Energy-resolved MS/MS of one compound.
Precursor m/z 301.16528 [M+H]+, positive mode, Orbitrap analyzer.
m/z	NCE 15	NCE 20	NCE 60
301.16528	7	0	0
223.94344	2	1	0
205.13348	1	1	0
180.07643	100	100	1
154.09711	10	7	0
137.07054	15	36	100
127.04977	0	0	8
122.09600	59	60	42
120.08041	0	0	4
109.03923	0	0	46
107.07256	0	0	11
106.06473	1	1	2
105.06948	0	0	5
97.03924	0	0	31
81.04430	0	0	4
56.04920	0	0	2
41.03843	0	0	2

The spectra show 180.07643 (C8H10N3O2+) as the strongest signal at low energy, with 137.07054 (C7H9N2O+) taking its place at high energy.
- Interpreted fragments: 180.07643 C8H10N3O2+, 137.07054 C7H9N2O+, 122.09600 C8H12N+, 109.03923 C5H5N2O+, 107.07256 C7H9N+, 97.03924 C4H5N2O+
- Which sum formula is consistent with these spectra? C16H20N4O2
- Output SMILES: Cc1ccc(NC(=O)NCCCn2ncccc2=O)c(C)c1
